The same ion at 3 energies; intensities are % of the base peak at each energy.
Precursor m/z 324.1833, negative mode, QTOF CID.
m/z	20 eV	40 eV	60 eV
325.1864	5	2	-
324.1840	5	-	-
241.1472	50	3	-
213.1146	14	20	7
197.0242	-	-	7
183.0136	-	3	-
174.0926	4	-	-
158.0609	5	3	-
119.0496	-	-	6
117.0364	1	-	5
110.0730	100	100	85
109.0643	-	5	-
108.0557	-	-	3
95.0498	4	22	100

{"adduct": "[M-H]-", "fragments": "241.1472 C14H17N4-; 213.1146 C12H13N4-; 110.0730 C5H8N3-", "formula": "C18H23N5O", "smiles": "CCc1nnc2n1CCN(C(C(=O)NC1CC1)c1ccccc1)C2"}
